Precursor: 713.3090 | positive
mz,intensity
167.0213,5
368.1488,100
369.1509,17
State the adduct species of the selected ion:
[2M+Na]+
Suggest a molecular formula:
C20H19N5O
Substructures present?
amide, aniline nitrogen, nitrile, benzene ring, pyrazole
Structure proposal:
N#Cc1ccccc1N1CCCN(C(=O)c2cccc3cn[nH]c23)CC1
Proposed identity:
2-[4-(1H-indazole-7-carbonyl)-1,4-diazepan-1-yl]benzonitrile
MS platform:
Bruker timsTOF Pro 2
Which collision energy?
60 eV
Collision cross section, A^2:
256.0
